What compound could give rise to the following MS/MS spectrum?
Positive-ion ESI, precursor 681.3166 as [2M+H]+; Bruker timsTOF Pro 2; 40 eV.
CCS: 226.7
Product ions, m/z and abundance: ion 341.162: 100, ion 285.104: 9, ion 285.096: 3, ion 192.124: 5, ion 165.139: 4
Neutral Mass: 340.1535
Precursor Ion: C36H41N8O6+
Fragments: 341.162 C18H21N4O3+; 165.139 C10H17N2+
Formula: C18H20N4O3
Rdbe: 11
Groups: amide, benzene ring, pyrazole
Smiles: CC(C)Cn1ncc(C(=O)Nc2ccc3oc(=O)[nH]c3c2)c1C1CC1
